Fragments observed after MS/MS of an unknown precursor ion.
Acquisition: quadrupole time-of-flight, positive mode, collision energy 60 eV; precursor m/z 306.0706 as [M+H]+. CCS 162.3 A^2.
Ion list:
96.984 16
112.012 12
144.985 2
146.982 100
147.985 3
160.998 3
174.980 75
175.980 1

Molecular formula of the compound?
C13H14ClF2NO3
Report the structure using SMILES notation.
COC1CC(CO)N(C(=O)c2cc(F)c(Cl)cc2F)C1
